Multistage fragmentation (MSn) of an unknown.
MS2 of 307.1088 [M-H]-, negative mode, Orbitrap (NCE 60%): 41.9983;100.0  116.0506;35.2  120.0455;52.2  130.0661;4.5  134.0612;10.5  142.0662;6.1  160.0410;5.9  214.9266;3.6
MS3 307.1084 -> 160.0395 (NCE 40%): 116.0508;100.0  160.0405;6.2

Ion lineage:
C18H15N2O3- -(C9H9NO)-> C9H6NO2-
Candidate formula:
C18H16N2O3
So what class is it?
Benzenoids > Benzene and substituted derivatives
Can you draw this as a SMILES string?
O=C(NC(Cc1c[nH]c2ccccc12)C(=O)O)c1ccccc1
Record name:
N-benzoyltryptophan
